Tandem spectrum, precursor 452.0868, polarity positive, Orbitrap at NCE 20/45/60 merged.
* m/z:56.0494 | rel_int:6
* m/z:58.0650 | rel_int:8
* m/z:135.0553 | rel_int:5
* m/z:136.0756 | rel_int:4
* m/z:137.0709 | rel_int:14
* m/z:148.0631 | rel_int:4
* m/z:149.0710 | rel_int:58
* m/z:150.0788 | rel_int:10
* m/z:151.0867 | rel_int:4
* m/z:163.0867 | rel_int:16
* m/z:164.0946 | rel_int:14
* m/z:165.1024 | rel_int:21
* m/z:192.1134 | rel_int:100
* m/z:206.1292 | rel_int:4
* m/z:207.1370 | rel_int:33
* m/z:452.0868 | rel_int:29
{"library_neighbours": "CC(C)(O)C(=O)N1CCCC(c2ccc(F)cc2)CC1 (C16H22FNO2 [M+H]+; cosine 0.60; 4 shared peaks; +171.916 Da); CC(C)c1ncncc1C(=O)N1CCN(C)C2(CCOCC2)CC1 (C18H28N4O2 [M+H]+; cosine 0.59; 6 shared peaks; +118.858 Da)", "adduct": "[M+H]+", "formula": "C20H22ClN3O3S2", "rdbe": "11", "class": "Piperazines", "smiles": "COc1ccc(NS(=O)(=O)c2sc3ccc(Cl)cc3c2C)cc1N1CCNCC1"}
